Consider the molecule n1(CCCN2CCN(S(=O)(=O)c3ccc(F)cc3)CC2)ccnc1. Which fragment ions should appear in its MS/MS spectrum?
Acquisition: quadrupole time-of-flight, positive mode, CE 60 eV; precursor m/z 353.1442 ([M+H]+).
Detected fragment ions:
68.0500 [6]
70.0657 [8]
81.0449 [2]
82.0534 [13]
82.0660 [3]
83.0612 [24]
84.0814 [59]
95.0299 [26]
96.0688 [5]
96.0818 [4]
97.0768 [100]
125.1077 [9]
158.9915 [6]
257.0764 [59]
285.1074 [3]
Collision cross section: 171.8
